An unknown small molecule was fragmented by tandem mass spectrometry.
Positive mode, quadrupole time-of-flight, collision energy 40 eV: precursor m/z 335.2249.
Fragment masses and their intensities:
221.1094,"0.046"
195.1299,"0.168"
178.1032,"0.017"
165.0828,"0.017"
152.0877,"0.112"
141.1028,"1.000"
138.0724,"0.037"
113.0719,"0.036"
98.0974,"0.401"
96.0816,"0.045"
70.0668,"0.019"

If [M+H]+ is correct, the neutral compound is 335.2249 - 1.0073 = 334.2176 Da.
Entry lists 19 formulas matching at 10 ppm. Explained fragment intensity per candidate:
C15H28F2N4O2 -1.2 ppm, 78%
C18H27FN4O +2.2 ppm, 99%
C10H26N10O3 -3.9 ppm, 78%
C13H30N6O2S +7.6 ppm, 95%
Fragment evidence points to C18H27FN4O; deviation +2.2 ppm, 7 rings plus double bonds.
Interpretation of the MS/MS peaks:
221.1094 C12H14FN2O+, loss of C6H14N2
195.1299 C11H16FN2+, loss of C7H12N2O
152.0877 C9H11FN+, loss of C9H17N3O
141.1028 C7H13N2O+, loss of C11H15FN2
138.0724 C8H9FN+, loss of C10H19N3O
113.0719 C5H9N2O+, loss of C13H19FN2
98.0974 C6H12N+, loss of C12H16FN3O
96.0816 C6H10N+, loss of C12H18FN3O
What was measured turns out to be CC1CN(c2ccccc2F)CCN1C(=O)NC1CCN(C)CC1, i.e. C18H27FN4O.
